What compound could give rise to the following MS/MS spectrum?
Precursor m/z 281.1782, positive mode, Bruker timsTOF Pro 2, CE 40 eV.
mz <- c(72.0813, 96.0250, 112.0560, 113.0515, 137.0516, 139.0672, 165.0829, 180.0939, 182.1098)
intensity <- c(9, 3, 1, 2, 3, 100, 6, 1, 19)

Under [M+H]+, neutral M equals 281.1782 - 1.0073 = 280.1709 Da.
Against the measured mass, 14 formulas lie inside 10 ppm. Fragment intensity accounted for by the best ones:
C14H21FN4O +3.5 ppm, 100%
C7H18F2N10 +9.0 ppm, 26%
C9H24N6O2S +9.9 ppm, 100%
Explained-intensity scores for C14H21FN4O and C9H24N6O2S are indistinguishable; the molecular formula is C14H21FN4O (+3.5 ppm, RDBE 6).
Main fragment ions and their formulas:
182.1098 C9H13FN3+, loss of C5H9NO
165.0829 C9H10FN2+, loss of C5H12N2O
139.0672 C7H8FN2+, loss of C7H14N2O
72.0813 C4H10N+, loss of C10H12FN3O; valine immonium
Everything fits CC(C)C(N)C(=O)N1CCN(c2ccc(F)cn2)CC1, a C14H21FN4O molecule.
